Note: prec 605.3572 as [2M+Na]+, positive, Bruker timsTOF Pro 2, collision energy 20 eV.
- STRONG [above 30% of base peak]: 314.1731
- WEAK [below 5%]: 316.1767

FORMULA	C17H25NO3
